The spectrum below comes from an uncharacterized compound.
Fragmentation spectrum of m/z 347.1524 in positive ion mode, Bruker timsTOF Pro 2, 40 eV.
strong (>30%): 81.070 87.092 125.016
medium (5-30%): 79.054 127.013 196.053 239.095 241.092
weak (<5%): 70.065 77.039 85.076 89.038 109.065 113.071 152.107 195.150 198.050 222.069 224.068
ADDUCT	[M+H]+
FORMULA	C19H23ClN2O2
SMILES	O=C(Cc1ccc(Cl)cc1)N1CCN(C(=O)C2CC=CCC2)CC1
